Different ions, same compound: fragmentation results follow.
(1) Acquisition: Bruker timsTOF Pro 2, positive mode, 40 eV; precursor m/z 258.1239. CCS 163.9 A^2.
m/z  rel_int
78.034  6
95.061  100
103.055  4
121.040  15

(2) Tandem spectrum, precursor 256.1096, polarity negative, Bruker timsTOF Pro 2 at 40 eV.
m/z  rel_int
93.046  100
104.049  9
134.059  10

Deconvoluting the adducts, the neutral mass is 257.1166 from 258.1239 as [M+H]+, 257.1169 from 256.1096 as [M-H]-.
formula	C14H15N3O2
fragments	from the [M+H]+ precursor, 121.040 C6H5N2O+, 103.055 C8H7+, 95.061 C5H7N2+, 78.034 C5H4N+
smiles	O=C(Nc1ccncc1)NC(CO)c1ccccc1
